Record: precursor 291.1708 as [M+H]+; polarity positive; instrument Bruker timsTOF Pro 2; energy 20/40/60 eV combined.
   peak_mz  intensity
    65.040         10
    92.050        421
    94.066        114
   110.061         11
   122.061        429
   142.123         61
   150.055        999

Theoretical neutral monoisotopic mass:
290.1630
Formula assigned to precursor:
C16H23N2O3+
Key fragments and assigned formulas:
150.055 C8H8NO2+; 122.061 C7H8NO+; 92.050 C6H6N+
Write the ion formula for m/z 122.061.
C7H8NO+
Precursor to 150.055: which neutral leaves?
C8H15NO
Give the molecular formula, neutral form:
C16H22N2O3
Unsaturation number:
7
Anyone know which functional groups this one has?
amide; pyridine; pyrrolidine
Inferred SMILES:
Cc1cccn(CC(=O)N2CCC3(CCCOC3)C2)c1=O
Proposed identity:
3-methyl-1-(2-{7-oxa-2-azaspiro[4.5]decan-2-yl}-2-oxoethyl)-1,2-dihydropyridin-2-one
